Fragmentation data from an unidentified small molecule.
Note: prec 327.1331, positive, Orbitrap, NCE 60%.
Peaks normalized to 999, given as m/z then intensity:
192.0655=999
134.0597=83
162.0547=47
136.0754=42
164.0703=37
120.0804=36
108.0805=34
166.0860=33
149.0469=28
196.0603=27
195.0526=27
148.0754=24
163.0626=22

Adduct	[M+H]+
Formula	C18H18N2O4
Smiles	COc1cc(=O)n2c(c1C(=O)Nc1ccc(C(C)=O)cc1)CCC2
